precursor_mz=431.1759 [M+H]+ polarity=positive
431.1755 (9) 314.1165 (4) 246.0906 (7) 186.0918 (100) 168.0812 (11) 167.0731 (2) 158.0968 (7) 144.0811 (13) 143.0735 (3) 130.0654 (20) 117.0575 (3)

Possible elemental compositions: C21H26N4O4S (+2.7 ppm), C12H31N8O3PS2 (-2.8 ppm), C12H25F3N10S2 (+6.8 ppm), C11H27ClF4N8OS (+7.7 ppm), C19H26N8S2 (-8.3 ppm); 182 CHNOPSFCl formulas within 10 ppm
Deduce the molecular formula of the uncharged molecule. C21H26N4O4S
Annotate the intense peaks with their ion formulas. 186.0918 C12H12NO+, 144.0811 C10H10N+, 130.0654 C9H8N+
Does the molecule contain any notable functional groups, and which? amide, sulfonamide, benzene ring, indole, piperazine
In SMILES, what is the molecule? Cc1noc(C)c1S(=O)(=O)N1CCN(C(=O)CCCc2c[nH]c3ccccc23)CC1
Instrument: Bruker timsTOF Pro 2
Collision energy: 20/40/60 eV combined
CCS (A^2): 197.8
